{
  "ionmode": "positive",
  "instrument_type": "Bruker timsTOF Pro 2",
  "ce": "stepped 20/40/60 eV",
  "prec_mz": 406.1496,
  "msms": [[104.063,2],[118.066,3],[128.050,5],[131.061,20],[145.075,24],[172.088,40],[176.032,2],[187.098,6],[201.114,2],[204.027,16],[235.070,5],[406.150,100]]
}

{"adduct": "[M+H]+", "formula": "C19H18F3N5O2", "smiles": "CC(c1ccc(-n2cncn2)cc1)N(C)C(=O)c1cccnc1OCC(F)(F)F"}
